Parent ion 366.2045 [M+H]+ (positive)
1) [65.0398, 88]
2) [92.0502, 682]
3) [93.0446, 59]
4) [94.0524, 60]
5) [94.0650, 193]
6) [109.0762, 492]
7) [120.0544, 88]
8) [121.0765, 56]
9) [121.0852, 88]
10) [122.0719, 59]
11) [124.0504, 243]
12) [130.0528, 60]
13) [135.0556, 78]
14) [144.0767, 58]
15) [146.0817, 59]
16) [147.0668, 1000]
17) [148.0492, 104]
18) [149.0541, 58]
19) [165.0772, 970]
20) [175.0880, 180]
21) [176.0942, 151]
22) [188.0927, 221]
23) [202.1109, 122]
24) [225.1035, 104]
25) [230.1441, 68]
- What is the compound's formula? C19H23N7O
- Which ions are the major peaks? 202.1109 C10H12N5+; 188.0927 C9H10N5+; 176.0942 C8H10N5+; 175.0880 C10H11N2O+; 147.0668 C7H7N4+; 109.0762 C6H9N2+; 94.0650 C6H8N+; 92.0502 C6H6N+
- Total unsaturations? 12
- Anyone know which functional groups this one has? amide; pyridine; piperidine; pyrazole; pyrimidine
- Putative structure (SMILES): c12cnn(C)c1nc(C)nc2N1CCCC(C(=O)Nc2cccc(C)n2)C1
- Record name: 1-{1,6-dimethyl-1H-pyrazolo[3,4-d]pyrimidin-4-yl}-N-(6-methylpyridin-2-yl)piperidine-3-carboxamide
- Instrument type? Bruker timsTOF Pro 2
- Which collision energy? 60 eV
- CCS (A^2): 191.6
